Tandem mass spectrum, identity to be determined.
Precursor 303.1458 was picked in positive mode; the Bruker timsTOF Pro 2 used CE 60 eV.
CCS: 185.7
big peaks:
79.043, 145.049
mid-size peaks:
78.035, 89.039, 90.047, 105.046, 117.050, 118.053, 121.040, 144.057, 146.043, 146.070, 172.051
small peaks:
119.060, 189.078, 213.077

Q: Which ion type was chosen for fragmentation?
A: [M+H]+
Q: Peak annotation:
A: 172.051 C9H6N3O+, 144.057 C8H6N3+, 79.043 C5H5N+, 78.035 C5H4N+
Q: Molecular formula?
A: C15H18N4O3
Q: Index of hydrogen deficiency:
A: 9
Q: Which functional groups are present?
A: carboxylic acid, amide, pyridine, pyrazole
Q: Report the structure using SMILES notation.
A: CCC(C)C(NC(=O)c1cnn(-c2cccnc2)c1)C(=O)O
